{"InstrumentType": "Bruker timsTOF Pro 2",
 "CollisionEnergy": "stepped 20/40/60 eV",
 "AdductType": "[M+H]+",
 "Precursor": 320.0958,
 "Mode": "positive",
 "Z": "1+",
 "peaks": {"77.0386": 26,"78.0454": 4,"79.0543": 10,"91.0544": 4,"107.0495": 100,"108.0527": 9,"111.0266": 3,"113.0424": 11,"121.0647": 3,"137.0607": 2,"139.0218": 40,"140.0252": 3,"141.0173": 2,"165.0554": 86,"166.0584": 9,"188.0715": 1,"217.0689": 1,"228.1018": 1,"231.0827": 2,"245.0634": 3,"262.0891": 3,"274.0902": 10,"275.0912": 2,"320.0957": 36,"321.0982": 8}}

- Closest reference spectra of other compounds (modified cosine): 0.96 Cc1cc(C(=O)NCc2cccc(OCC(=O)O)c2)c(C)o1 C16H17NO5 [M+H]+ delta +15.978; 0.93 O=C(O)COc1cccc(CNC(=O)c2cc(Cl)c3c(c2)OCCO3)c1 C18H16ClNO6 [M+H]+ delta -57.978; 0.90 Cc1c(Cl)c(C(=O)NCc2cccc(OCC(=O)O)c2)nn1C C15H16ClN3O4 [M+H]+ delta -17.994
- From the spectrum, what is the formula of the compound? C16H17NO4S
- Fragment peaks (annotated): 165.0554 C9H9O3+, 139.0218 C7H7OS+, 107.0495 C7H7O+
- Which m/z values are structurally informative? 91.0544 = benzyl/tropylium, 77.0386 = phenyl
- What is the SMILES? Cc1scc(C(=O)NCc2cccc(OCC(=O)O)c2)c1C
- Compound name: 2-(3-{[(4,5-dimethylthiophen-3-yl)formamido]methyl}phenoxy)acetic acid
